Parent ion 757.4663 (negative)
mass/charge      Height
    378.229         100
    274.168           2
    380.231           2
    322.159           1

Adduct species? [2M-H]-
Computed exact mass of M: 379.2372
MolecularFormula: C22H29N5O
Connectivity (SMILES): CCCCN(C(=O)c1cc(-c2c(C)nn(C)c2C)n[nH]1)C(C)c1ccccc1
Which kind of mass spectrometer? Bruker timsTOF Pro 2
Energy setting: 20/40/60 eV combined
